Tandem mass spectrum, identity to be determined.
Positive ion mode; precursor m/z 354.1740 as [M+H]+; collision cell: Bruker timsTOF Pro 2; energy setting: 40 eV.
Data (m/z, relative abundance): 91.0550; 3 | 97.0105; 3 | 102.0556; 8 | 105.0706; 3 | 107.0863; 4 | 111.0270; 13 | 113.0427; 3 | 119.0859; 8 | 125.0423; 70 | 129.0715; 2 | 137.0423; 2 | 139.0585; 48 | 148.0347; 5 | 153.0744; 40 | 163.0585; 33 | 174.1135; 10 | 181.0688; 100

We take [M+H]+, so the intact neutral weighs 354.1740 - 1.0073 = 353.1667 Da.
Within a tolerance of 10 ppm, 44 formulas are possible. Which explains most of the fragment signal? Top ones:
C18H27NO4S +1.8 ppm, 99%
C16H24FN5OS -5.2 ppm, 95%
C18H28ClN3S -7.1 ppm, 94%
C18H27NO4S (+1.8 ppm, RDBE 6) gives the best fit to the product ions.
Product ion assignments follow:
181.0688 C10H13OS+, loss of C8H15NO3
174.1135 C8H16NO3+, loss of C10H12OS
163.0585 C10H11S+, loss of C8H17NO4
153.0744 C9H13S+, loss of C9H15NO4
148.0347 C9H8S+, loss of C9H20NO4
139.0585 C8H11S+, loss of C10H17NO4
125.0423 C7H9S+, loss of C11H19NO4
111.0270 C6H7S+, loss of C12H21NO4
102.0556 C4H8NO2+, loss of C14H20O2S
These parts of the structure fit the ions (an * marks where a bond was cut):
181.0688 *C(=O)CCCc1cc(C)sc1C
174.1135 *N(CCC(=O)O)C1CCOCC1
153.0744 *CCCc1cc(C)sc1C
139.0585 *CCc1cc(C)sc1C
Everything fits 3-[4-(2,5-dimethylthiophen-3-yl)-N-(oxan-4-yl)butanamido]propanoic acid, C18H27NO4S, SMILES Cc1cc(CCCC(=O)N(CCC(=O)O)C2CCOCC2)c(C)s1.
